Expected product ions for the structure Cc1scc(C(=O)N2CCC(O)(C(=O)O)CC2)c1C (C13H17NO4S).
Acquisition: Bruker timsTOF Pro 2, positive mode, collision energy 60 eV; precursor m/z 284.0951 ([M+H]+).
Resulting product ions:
<pre>
(77.041 6);
(78.048 3);
(82.996 9);
(98.025 3);
(109.012 3);
(111.027 75);
(139.022 100)
</pre>
